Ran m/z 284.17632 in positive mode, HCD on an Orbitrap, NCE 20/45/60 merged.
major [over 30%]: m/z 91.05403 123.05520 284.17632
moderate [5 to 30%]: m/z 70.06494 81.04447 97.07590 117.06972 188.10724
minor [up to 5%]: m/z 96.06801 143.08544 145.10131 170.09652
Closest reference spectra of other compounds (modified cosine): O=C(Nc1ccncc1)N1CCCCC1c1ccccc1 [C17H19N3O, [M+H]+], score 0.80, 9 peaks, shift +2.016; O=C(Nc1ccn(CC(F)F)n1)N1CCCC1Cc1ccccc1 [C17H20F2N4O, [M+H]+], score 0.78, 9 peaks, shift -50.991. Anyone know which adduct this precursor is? [M+H]+. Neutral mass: 283.1685. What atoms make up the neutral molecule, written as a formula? C17H21N3O. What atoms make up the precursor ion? C17H22N3O+. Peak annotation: 188.10724 C12H14NO+; 123.05520 C6H7N2O+; 117.06972 C9H9+; 97.07590 C5H9N2+; 96.06801 C5H8N2+; 91.05403 C7H7+; 81.04447 C4H5N2+; 70.06494 C4H8N+. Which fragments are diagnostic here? 91.05403 = benzyl/tropylium, 70.06494 = pyrrolinium (proline/pyrrolidine immonium). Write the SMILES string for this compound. Cc1cc(C(=O)N2CCCC2Cc2ccccc2)n(C)n1.
